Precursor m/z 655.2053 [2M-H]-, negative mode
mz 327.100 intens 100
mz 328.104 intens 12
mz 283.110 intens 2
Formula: C17H16N2O5
Precursor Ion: C34H31N4O10-
Groups: carboxylic acid; amide; benzene ring; pyridine; morpholine
Smiles: O=C(O)C1CN(C(=O)c2ccc(Oc3cccnc3)cc2)CCO1
Instrument: Bruker timsTOF Pro 2
Collision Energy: stepped 20/40/60 eV
Ccs: 243.1
